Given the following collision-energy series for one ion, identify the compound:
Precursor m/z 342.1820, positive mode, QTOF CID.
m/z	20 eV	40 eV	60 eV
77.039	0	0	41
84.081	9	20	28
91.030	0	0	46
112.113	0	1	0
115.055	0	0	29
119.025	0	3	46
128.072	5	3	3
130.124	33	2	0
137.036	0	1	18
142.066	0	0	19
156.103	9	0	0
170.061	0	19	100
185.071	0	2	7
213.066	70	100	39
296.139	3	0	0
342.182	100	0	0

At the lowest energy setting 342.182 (C19H24N3O3+) is the base peak; at the highest, 170.061 (C11H8NO+) is.
Precursor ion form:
[M+H]+
Base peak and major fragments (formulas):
213.066 C12H9N2O2+, 170.061 C11H8NO+, 142.066 C10H8N+, 137.036 C6H5N2O2+, 130.124 C7H16NO+, 119.025 C6H3N2O+, 91.030 C5H3N2+, 84.081 C5H10N+
Write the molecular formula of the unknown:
C19H23N3O3
Top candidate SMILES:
CCOC1CCN(C(=O)Nc2cccc(Oc3ccccc3)n2)CC1
